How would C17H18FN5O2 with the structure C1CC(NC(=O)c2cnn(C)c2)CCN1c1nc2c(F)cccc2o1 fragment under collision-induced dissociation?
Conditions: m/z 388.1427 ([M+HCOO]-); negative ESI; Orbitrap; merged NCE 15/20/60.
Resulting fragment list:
Intense, 30-100%: 44.9978
Moderate, 5-30%: 342.1372
Faint, 0-5%: 81.0453, 151.0308
